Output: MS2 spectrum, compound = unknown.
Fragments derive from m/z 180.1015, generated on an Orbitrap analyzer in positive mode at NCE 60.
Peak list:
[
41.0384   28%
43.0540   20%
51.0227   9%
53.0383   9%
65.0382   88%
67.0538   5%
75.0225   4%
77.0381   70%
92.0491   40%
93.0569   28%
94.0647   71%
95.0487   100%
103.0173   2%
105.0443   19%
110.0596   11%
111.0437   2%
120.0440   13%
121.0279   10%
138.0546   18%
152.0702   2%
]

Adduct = [M+H]+
Fragments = 95.0487 C6H7O+, 94.0647 C6H8N+, 93.0569 C6H7N+, 92.0491 C6H6N+, 77.0381 C6H5+
Neutral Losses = C4H8O2 (C4H8O2) to 92.0491
Formula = C10H13NO2
Rdbe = 5
Smiles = CC(C)Nc1cccc(C(=O)O)c1
